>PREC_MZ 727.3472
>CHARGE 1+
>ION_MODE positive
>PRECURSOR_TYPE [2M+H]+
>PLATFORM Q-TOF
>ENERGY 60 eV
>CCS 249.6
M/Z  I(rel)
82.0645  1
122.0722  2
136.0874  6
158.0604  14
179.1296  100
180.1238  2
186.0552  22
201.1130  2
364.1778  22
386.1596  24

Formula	C20H21N5O2
Precursor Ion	C40H43N10O4+
Smiles	O=C(Cc1cc2ccccc2[nH]c1=O)N1CCCN(c2cccnn2)CC1
